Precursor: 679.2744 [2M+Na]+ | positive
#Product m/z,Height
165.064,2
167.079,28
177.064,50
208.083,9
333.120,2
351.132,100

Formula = C18H20N2O4
Precursor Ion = C36H40N4NaO8+
Fragments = 351.132 C18H20N2NaO4+; 177.064 C7H10N2NaO2+; 167.079 C6H12N2NaO2+
Rdbe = 10
Smiles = C1C(OC)CC(C(N)=O)N1C(=O)COc1ccc2ccccc2c1
Instrument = Bruker timsTOF Pro 2
Collision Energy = 60 eV
Ccs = 245.4
